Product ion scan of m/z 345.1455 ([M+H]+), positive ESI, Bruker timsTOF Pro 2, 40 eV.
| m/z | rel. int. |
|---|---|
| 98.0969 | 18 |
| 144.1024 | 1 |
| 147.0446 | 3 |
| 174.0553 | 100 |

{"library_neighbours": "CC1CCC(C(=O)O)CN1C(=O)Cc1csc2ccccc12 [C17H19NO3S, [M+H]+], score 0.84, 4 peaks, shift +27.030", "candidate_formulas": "C11H17F5N6O (-0.5 ppm), C18H20N2O5 (+2.9 ppm), C12H21N6O4P (+5.9 ppm), C10H23Cl2FN8 (-7.1 ppm); 67 CHNOPSFCl formulas within 10 ppm", "formula": "C18H20N2O5", "smiles": "Cc1ccc2c(c1)C(=O)N(CC(=O)N1CCCC(C)C1C(=O)O)C2=O"}
